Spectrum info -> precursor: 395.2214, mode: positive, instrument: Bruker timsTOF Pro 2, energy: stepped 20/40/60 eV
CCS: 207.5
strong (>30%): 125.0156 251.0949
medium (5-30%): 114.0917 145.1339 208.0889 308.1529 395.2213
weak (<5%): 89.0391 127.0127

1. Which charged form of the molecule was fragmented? [M+H]+
2. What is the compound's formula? C20H31ClN4O2
3. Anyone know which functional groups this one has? tertiary amine; urea; benzene ring; piperidine; morpholine; aryl chloride
4. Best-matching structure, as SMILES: CN(CCN1CCOCC1)C(=O)NC1CCN(Cc2ccc(Cl)cc2)CC1
